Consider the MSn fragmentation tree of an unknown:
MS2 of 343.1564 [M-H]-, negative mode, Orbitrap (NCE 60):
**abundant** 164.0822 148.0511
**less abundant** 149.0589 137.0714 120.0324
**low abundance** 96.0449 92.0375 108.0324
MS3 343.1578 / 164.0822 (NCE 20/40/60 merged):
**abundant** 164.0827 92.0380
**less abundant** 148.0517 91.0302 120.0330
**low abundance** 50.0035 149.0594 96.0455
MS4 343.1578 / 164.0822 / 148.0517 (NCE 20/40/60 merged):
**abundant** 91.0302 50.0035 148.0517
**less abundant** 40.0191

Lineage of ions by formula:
C18H20FN4O2-, minus C10H10FNO gives C8H10N3O-, minus CH4 gives C7H6N3O-
{"formula": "C18H21FN4O2", "smiles": "Cc1cc(F)ccc1C(C)NC(=O)Nc1ccc(C(=O)N(C)C)cn1"}
